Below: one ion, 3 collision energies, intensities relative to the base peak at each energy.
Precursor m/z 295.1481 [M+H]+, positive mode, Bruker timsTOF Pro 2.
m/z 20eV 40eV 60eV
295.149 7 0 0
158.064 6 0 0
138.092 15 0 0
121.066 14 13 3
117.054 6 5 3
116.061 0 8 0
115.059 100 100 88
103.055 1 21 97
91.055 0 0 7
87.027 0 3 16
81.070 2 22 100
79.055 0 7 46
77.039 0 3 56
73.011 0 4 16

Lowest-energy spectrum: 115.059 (C6H11S+) on top. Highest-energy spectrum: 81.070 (C6H9+) on top.
Question: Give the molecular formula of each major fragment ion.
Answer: 138.092 C8H12NO+; 121.066 C8H9O+; 115.059 C6H11S+; 103.055 C8H7+; 87.027 C4H7S+; 81.070 C6H9+; 79.055 C6H7+; 77.039 C6H5+
Question: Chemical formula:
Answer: C15H22N2O2S
Question: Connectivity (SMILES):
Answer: CC1(CNC(=O)NC(CO)c2ccccc2)CCCS1
